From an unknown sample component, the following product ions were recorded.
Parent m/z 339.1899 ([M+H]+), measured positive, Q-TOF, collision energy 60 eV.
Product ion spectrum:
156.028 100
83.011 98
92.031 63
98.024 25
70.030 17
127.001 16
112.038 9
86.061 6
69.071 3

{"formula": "C15H25F3N2O3", "smiles": "C(=O)(CCNC(=O)OCC(F)(F)F)N(C)C1CCCCCCC1", "name": "2,2,2-trifluoroethyl N-{2-[cyclooctyl(methyl)carbamoyl]ethyl}carbamate"}
